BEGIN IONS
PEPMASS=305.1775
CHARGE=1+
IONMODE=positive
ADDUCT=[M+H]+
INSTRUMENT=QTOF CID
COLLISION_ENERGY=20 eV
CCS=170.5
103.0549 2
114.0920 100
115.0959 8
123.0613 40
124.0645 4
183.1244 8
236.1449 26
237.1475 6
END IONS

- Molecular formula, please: C16H21FN4O
- What's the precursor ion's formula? C16H22FN4O+
- Label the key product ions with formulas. 236.1449 C14H19FNO+, 183.1244 C8H15N4O+, 123.0613 C8H8F+, 114.0920 C6H12NO+
- Output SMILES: CCN(C(=O)CCCn1cncn1)C(C)c1ccc(F)cc1
